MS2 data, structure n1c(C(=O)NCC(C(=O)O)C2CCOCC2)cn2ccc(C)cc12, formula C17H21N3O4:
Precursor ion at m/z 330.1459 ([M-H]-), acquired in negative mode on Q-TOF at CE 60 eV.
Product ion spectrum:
    productMz 174.0655 rel 4 id C9H8N3O-
    productMz 131.0613 rel 100 id C8H7N2-
    productMz 130.0505 rel 15 id C5H8NO3-
    productMz 117.0428 rel 6 id C4H7NO3-
    productMz 116.0372 rel 8
    productMz 104.0512 rel 6 id C7H6N-
    productMz 97.0312 rel 6 id C5H5O2-
